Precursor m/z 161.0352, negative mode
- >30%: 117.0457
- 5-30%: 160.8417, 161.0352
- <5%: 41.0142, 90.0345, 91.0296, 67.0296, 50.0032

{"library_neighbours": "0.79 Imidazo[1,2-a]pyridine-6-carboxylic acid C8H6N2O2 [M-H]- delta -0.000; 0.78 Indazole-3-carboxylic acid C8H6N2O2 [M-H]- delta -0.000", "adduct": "[M-H]-", "candidate_formulas": "C8H6N2O2 (-2.8 ppm)", "formula": "C8H6N2O2", "fragments": "117.0457 C7H5N2-", "neutral_losses": "CO2 (carbon dioxide) to 117.0457", "rdbe": "7", "name": "Imidazo[1,5-a]pyridine-6-carboxylic acid", "smiles": "O=C(O)c1ccc2cncn2c1", "instrument": "Orbitrap ID-X", "collision_energy": "merged NCE 20/30/60"}
